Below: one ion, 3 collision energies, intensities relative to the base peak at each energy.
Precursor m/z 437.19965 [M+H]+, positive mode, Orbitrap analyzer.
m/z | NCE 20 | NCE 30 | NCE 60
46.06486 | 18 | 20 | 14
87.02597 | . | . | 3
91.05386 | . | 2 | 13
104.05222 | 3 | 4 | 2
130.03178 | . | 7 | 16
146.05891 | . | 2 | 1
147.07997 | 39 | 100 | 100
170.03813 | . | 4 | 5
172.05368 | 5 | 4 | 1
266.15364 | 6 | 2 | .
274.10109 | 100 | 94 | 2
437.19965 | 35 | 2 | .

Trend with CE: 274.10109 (C14H16N3OS+) dominant early, 147.07997 (C10H11O+) dominant late.
Determine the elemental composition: C24H28N4O2S
Top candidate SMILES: CC(C)c1ccc(C(=O)NC(Cc2ccccc2)c2nnc(N3CCSCC3)o2)cc1
